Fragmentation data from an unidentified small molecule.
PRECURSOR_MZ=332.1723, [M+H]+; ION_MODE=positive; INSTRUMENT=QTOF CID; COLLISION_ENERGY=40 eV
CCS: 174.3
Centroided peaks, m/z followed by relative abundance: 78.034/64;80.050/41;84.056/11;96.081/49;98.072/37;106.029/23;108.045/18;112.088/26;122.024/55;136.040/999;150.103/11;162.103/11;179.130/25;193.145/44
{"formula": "C16H21N5O3", "smiles": "COc1ncccc1C(=O)N1CCCC(O)(Cc2nncn2C)C1"}
